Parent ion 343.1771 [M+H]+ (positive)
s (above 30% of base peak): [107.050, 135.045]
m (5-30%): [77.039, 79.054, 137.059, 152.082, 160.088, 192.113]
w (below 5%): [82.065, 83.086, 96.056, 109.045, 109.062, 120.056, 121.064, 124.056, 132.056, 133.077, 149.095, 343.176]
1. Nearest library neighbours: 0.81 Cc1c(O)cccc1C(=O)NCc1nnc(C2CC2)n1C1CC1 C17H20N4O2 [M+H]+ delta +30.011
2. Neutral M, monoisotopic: 342.1692
3. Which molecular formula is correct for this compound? C18H22N4O3
4. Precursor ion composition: C18H23N4O3+
5. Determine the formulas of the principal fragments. 192.113 C10H14N3O+, 160.088 C9H10N3+, 135.045 C8H7O2+, 107.050 C7H7O+, 79.054 C6H7+
6. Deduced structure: COC1CC(CNC(=O)c2ccoc2C2CC2)N(c2ccncn2)C1
7. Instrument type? Bruker timsTOF Pro 2
8. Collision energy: 40 eV
9. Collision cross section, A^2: 187.2
